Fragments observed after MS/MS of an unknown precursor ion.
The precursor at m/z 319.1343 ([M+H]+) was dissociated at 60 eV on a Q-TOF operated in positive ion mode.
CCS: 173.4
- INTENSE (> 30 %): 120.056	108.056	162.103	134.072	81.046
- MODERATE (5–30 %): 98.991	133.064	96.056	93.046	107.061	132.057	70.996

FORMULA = C14H18N6OS
SMILES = C(C1CCCN1c1cccnn1)N(C)C(=O)c1snnc1C
